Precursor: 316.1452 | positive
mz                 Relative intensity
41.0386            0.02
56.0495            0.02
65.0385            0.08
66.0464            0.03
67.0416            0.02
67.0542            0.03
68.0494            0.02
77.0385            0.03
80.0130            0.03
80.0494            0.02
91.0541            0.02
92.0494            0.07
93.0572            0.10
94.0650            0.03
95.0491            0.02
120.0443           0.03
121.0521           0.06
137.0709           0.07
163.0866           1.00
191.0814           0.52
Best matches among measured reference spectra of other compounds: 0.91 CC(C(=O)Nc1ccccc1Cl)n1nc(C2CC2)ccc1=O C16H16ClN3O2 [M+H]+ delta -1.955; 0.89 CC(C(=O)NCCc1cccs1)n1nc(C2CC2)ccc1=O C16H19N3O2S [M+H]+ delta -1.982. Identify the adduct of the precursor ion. [M+H]+. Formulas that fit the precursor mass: C17H18FN3O2 (-1.2 ppm), C9H20ClF2N7O (-2.1 ppm), C20H17N3O (+2.4 ppm), C10H15F2N9O (+3.7 ppm), C14H19F2N3O3 (-4.8 ppm); 20 CHNOPSFCl formulas within 5 ppm. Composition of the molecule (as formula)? C17H18FN3O2. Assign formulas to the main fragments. 191.0814 C10H11N2O2+; 163.0866 C9H11N2O+; 137.0709 C7H9N2O+. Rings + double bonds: 10. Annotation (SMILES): CC(C(=O)NCc1ccccc1F)n1nc(C2CC2)ccc1=O. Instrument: Orbitrap ID-X, MSn scans merged into one pseudo-MS2. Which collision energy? merged NCE 15/20/40/60.
